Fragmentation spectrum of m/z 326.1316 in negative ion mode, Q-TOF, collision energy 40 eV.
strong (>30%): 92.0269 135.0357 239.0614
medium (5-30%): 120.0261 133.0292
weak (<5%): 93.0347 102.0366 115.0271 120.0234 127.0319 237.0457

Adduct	[M-H]-
Formula	C18H18FN3O2
Smiles	CN(C)C(=O)COc1cccc(CNc2cccc(F)c2C#N)c1
Name	2-(3-{[(2-cyano-3-fluorophenyl)amino]methyl}phenoxy)-N,N-dimethylacetamide
